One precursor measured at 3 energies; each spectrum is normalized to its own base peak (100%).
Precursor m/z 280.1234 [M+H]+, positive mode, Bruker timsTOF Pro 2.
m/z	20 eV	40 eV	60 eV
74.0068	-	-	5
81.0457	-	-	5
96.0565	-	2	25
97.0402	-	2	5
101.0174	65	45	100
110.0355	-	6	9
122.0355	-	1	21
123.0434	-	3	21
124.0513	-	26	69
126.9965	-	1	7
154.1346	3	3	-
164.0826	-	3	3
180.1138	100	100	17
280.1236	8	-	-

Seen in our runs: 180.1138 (C9H14N3O+) tops the low-energy scan, 101.0174 (C3H5N2S+) tops the high-energy scan.
fragments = 180.1138 C9H14N3O+, 124.0513 C5H6N3O+, 123.0434 C5H5N3O+, 122.0355 C5H4N3O+, 101.0174 C3H5N2S+, 96.0565 C4H6N3+
formula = C12H17N5OS
smiles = CC(C)(C)Cc1cc(NC(=O)Nc2nccs2)n[nH]1
